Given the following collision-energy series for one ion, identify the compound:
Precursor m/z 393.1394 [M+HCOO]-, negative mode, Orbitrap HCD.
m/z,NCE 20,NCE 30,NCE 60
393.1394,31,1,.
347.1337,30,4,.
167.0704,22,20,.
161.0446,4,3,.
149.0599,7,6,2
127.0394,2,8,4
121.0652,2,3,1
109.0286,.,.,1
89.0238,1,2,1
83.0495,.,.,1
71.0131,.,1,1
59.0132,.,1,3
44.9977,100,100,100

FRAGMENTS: 347.1337 C15H23O9-; 167.0704 C9H11O3-; 44.9977 CHO2-
FORMULA: C15H24O9
NP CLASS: Terpenoids; Monoterpenoids; Iridoids monoterpenoids
NAME: Ajugol
SMILES: CC1(O)CC(O)C2C=COC(OC3OC(CO)C(O)C(O)C3O)C21
